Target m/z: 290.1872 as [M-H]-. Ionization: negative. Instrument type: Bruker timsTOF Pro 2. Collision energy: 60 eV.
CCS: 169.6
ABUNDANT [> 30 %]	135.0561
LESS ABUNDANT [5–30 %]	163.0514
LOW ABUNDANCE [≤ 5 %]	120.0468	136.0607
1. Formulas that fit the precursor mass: C16H25N3O2 (-0.7 ppm), C11H26ClN7 (+2.2 ppm), C9H22FN9O (+4.6 ppm), C15H30ClNO2 (-7.0 ppm), C14H24F3N3 (+7.7 ppm); 9 CHNOPSFCl formulas within 10 ppm
2. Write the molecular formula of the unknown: C16H25N3O2
3. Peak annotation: 163.0514 C8H7N2O2-; 135.0561 C7H7N2O-
4. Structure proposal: Cc1nc(C)c(CC(=O)N(C)CC2CCCCC2)c(=O)[nH]1
